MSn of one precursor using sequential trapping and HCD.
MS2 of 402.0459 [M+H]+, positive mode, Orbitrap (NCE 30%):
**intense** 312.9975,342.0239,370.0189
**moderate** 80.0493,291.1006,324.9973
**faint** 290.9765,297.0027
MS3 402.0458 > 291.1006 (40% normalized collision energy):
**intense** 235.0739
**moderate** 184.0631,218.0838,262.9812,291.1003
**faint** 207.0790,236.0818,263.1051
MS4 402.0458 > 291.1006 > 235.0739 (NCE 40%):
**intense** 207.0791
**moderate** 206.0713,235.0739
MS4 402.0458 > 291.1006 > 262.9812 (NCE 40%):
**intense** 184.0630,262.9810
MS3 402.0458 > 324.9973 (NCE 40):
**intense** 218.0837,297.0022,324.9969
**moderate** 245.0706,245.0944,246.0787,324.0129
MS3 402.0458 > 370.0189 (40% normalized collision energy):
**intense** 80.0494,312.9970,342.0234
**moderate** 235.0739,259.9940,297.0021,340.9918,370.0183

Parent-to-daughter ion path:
C18H17BrN3O3+ -(CH4BrO)-> C17H13N3O2+ -(C3H4O)-> C14H9N3O+
C18H17BrN3O3+ -(C2H7NO2)-> C16H10BrN2O+
C18H17BrN3O3+ -(CH4O)-> C17H13BrN3O2+
{"formula": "C18H16BrN3O3", "smiles": "COC(=O)CCC1N=C(c2ccccn2)c2cc(Br)ccc2NC1=O"}
